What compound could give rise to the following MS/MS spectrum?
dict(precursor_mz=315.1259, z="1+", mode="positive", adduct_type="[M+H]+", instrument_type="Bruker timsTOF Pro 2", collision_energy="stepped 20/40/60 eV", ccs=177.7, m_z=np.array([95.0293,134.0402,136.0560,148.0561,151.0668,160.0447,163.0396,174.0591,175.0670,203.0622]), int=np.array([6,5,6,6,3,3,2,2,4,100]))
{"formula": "C16H15FN4O2", "smiles": "Cc1cnc(CNC(=O)c2cnn(-c3ccc(F)cc3)c2C)o1"}
